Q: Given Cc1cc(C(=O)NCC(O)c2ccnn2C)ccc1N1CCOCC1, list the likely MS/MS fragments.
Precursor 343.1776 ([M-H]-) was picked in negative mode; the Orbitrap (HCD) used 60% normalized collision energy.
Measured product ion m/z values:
5-30% | 107.050 261.122 [C14H17N2O3-] 135.045 174.056 [C10H8NO2-]
>30% | 84.009 [C3H2NO2-] 54.034 [C3H4N-] 41.998 [CNO-] 81.045 [C4H5N2-]
